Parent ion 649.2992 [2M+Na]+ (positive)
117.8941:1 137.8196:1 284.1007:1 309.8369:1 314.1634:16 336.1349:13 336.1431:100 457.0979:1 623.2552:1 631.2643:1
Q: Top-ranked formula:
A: C16H19N5O2
Q: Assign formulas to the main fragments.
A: 336.1431 C16H19N5NaO2+
Q: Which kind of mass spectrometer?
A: Bruker timsTOF Pro 2
Q: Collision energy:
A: 20/40/60 eV combined
Q: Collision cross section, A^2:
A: 228.2
